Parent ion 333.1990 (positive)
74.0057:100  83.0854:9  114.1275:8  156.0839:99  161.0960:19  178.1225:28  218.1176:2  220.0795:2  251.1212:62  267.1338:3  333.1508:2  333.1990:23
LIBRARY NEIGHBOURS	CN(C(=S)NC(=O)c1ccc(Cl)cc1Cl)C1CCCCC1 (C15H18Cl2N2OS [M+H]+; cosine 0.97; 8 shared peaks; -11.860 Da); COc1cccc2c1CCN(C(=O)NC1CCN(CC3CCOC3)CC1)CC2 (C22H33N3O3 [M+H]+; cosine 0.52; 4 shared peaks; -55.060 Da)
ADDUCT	[M+H]+
CANDIDATE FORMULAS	C19H28N2OS (-1.5 ppm), C11H27ClF2N6O (+4.3 ppm), C10H27F2N6O2P (+4.8 ppm), C16H29FN2O2S (-5.0 ppm); 14 CHNOPSFCl formulas within 5 ppm
FORMULA	C19H28N2OS
SMILES	CN(C(=S)NC(=O)c1ccc(C(C)(C)C)cc1)C1CCCCC1
NAME	4-tert-butyl-N-[cyclohexyl(methyl)carbamothioyl]benzamide
INSTRUMENT	Orbitrap ID-X
COLLISION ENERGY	NCE 20%
